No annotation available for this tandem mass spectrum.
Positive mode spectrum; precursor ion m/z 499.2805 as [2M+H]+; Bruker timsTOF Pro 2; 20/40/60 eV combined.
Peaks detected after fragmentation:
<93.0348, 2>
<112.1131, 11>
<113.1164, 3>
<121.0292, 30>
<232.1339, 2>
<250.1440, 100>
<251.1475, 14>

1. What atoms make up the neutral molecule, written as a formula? C14H19NO3
2. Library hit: 3-[2-(hydroxymethyl)-3-methylpiperidine-1-carbonyl]phenol
3. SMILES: CC1CCCN(C(=O)c2cccc(O)c2)C1CO
